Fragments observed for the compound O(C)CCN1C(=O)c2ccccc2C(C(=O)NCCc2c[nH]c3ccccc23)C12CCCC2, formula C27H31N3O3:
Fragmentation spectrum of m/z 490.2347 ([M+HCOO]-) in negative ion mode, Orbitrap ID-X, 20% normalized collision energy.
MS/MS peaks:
**STRONG (over 30%)** 303.1113	444.2262
**MEDIUM (5 to 30%)** 41.9979	44.9975	185.0703	258.1476
